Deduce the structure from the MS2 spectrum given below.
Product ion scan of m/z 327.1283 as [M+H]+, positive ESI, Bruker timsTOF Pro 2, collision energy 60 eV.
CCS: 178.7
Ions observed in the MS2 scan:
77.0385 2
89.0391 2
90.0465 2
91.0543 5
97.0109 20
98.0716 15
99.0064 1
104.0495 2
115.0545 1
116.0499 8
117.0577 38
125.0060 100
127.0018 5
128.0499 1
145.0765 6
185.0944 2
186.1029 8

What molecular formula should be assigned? C17H18N4OS
Compound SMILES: Cc1ccsc1C(=O)NC(c1ccccc1)c1nnc(C)n1C
